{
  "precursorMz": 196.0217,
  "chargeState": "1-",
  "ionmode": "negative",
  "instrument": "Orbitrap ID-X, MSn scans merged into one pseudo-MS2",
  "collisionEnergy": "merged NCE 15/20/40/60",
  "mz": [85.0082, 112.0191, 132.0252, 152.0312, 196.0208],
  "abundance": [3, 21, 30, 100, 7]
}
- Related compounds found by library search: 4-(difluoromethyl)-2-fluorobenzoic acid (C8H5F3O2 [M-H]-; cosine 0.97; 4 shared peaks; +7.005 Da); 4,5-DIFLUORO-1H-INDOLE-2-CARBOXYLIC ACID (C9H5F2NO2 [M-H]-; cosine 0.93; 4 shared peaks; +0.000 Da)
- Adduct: [M-H]-
- Which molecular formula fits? C9H5F2NO2
- Ring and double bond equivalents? 7
- SMILES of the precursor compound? O=C(O)c1cc2c(F)ccc(F)c2[nH]1
